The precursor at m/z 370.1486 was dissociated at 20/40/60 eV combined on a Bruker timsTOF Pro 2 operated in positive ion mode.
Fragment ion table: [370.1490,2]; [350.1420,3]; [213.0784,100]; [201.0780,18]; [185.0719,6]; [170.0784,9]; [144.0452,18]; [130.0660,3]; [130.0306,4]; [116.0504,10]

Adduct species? [M+H]+
Neutral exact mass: 369.1401
Precursor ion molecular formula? C19H18F2N5O+
Name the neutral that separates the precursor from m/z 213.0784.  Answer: C8H9F2N
Deduce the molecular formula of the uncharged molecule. C19H17F2N5O
Key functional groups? aniline nitrogen, benzene ring, pyrimidine
What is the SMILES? Cn1c(=O)c2ccccc2n2c(CNc3cccc(C(C)(F)F)c3)nnc12
